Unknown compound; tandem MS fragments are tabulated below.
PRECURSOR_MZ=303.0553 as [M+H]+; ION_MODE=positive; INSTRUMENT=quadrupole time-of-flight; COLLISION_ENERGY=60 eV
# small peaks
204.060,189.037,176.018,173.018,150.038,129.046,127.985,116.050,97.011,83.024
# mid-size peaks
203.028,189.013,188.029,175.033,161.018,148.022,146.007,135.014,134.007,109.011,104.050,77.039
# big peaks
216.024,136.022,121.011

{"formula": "C13H10N4O3S", "smiles": "Cn1c(=O)[nH]c(=O)c2nc(C=Cc3cccs3)c(O)nc21"}
